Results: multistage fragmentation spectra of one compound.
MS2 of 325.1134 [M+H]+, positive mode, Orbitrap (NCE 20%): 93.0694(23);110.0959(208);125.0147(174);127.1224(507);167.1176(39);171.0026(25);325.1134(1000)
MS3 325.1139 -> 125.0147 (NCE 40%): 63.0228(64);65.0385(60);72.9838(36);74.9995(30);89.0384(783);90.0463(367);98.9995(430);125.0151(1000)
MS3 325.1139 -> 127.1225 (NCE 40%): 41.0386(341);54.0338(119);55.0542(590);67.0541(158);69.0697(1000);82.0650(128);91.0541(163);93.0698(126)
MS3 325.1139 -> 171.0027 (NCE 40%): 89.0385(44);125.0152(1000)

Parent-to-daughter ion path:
C16H22ClN2OS+ -(C9H16N2OS)-> C7H6Cl+
C16H22ClN2OS+ -(C9H7ClOS)-> C7H15N2+
C16H22ClN2OS+ -(C8H14N2O)-> C8H8ClS+
Formula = C16H21ClN2OS
Name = (2-Chloro-benzylsulfanyl)-acetic acid cycloheptylidene-hydrazide
Smiles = O=C(CSCc1ccccc1Cl)NN=C1CCCCCC1
